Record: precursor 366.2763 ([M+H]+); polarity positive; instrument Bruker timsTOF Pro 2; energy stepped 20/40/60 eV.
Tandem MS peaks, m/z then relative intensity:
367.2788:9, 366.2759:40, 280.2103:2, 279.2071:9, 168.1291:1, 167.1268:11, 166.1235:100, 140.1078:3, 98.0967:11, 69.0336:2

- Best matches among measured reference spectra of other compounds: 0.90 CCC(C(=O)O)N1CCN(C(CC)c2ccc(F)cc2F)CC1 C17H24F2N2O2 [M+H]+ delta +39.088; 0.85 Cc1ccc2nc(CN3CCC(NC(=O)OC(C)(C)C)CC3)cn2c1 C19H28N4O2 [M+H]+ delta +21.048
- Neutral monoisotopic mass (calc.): 365.2678
- Candidate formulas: C13H35N9OS (+1.4 ppm), C19H40ClNO3 (-1.8 ppm), C20H35N3O3 (+3.2 ppm), C18H37F2N3S (+3.8 ppm); 17 CHNOPSFCl formulas within 10 ppm
- Predicted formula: C20H35N3O3
- Compound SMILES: CC(CC(=O)N1CCCCC1CN1CCOCC1)NC(=O)C1CCCC1
